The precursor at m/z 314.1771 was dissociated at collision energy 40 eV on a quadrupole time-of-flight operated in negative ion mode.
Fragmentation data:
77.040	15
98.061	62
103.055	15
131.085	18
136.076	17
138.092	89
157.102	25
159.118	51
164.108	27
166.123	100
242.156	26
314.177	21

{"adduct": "[M-H]-", "neutral_mass": "315.1834", "precursor_ion": "C19H24NO3-", "formula": "C19H25NO3", "rdbe": "8", "smiles": "C1(C(CC(=O)O)c2ccccc2)CCN(C(=O)C2CCC2)CC1"}
